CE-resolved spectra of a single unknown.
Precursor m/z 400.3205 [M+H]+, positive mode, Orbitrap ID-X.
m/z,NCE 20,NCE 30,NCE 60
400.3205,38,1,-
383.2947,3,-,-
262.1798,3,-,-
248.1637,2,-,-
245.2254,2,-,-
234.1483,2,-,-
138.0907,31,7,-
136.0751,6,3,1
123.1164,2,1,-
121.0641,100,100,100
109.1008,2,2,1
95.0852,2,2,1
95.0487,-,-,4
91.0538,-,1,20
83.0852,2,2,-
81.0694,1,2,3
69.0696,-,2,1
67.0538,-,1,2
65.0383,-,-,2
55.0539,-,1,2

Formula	C26H41NO2
Np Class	Fatty acids / Fatty amides
Smiles	CCCCCC=CCC=CCCCCCCCC(=O)NCc1cccc(OC)c1
Name	(9Z,12Z)-N-(3-Methoxybenzyl)Octadeca-9,12-Dienamide
Reported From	Lepidium meyenii
